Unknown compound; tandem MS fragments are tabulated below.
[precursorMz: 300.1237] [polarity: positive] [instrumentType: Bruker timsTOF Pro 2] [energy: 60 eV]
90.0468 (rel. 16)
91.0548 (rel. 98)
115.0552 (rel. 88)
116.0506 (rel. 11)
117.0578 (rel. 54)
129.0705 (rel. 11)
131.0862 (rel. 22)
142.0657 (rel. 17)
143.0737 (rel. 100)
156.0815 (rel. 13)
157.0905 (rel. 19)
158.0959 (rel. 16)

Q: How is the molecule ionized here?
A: [M+H]+
Q: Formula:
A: C17H17NO4
Q: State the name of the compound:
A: 2-[2-({[6-(hydroxymethyl)-4-oxo-4H-pyran-3-yl]oxy}methyl)phenyl]-2-methylpropanenitrile
Q: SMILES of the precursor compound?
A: c1ccc(COc2coc(CO)cc2=O)c(C(C)(C)C#N)c1
